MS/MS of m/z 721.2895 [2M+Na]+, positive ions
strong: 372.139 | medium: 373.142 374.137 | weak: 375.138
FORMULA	C14H27N3O3S2
INSTRUMENT	Bruker timsTOF Pro 2
COLLISION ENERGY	40 eV
CCS	263.8
